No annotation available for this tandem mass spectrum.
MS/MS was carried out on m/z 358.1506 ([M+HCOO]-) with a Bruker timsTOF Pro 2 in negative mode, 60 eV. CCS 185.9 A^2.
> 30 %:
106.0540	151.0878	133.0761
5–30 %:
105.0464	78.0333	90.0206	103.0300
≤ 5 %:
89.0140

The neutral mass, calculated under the [M+HCOO]- assumption, is 358.1506 - 44.9982 = 313.1524 Da.
Accurate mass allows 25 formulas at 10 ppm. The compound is C16H19N5O2 (-4.7 ppm, 10 rings plus double bonds).
MS2 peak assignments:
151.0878 C8H11N2O-, loss of C9H9N3O3
133.0761 C8H9N2-, loss of C9H11N3O4
106.0540 C6H6N2-, loss of C11H14N3O4
105.0464 C6H5N2-, loss of C11H15N3O4
103.0300 C6H3N2-, loss of C11H17N3O4
89.0140 C5HN2-, loss of C12H19N3O4
78.0333 C5H4N-, loss of C12H16N4O4
Final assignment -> 5-cyano-1-methyl-N-{[(2R,3S)-2-(1H-pyrazol-4-yl)oxan-3-yl]methyl}-1H-pyrrole-2-carboxamide, C16H19N5O2, Cn1c(C#N)ccc1C(=O)NCC1CCCOC1c1cn[nH]c1
